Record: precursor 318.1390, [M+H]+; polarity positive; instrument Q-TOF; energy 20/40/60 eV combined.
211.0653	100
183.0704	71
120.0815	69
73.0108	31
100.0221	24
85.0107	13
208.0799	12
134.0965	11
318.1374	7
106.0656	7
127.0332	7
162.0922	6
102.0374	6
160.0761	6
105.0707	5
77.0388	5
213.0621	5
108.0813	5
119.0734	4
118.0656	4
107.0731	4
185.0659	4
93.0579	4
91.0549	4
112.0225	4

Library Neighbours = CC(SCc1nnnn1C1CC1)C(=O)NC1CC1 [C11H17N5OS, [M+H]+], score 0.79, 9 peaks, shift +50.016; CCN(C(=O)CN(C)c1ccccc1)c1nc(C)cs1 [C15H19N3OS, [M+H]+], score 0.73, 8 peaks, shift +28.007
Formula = C15H19N5OS
Smiles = CC(SCc1nnnn1C1CC1)C(=O)N(C)c1ccccc1
Name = 2-{[(1-cyclopropyl-1H-1,2,3,4-tetrazol-5-yl)methyl]sulfanyl}-N-methyl-N-phenylpropanamide
